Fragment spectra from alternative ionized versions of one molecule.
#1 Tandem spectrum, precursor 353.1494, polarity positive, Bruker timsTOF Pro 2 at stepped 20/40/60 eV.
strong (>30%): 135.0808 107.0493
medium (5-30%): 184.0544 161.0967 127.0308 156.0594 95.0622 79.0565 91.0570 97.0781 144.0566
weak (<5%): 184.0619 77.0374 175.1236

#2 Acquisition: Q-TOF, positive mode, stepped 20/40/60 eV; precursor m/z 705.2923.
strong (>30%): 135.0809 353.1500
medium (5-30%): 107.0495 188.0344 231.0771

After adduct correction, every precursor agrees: 352.1421 from 353.1494 as [M+H]+; 352.1425 from 705.2923 as [2M+H]+.
{"formula": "C20H20N2O4", "fragments": "from the [M+H]+ precursor, 135.0808 C9H11O+; 107.0493 C7H7O+; 79.0565 C6H7+; 77.0374 C6H5+", "smiles": "CCOc1ccc(CN(C)C(=O)c2ccc3c(c2)C(=O)N(C)C3=O)cc1", "name": "N-[(4-ethoxyphenyl)methyl]-N,2-dimethyl-1,3-dioxo-2,3-dihydro-1H-isoindole-5-carboxamide"}
